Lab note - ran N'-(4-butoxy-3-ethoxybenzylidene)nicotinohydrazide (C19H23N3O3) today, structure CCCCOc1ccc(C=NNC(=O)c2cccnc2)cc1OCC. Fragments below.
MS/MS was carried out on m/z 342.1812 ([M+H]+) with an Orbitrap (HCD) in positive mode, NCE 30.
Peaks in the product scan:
342.1802 = 100
286.1183 = 85
164.0703 = 59
123.0550 = 57
220.1330 = 52
106.0285 = 51
80.0492 = 33
148.0503 = 30
165.0655 = 12
193.1220 = 12
211.1324 = 8
121.0393 = 6
155.0700 = 5
136.0391 = 5
57.0696 = 5
105.0445 = 3
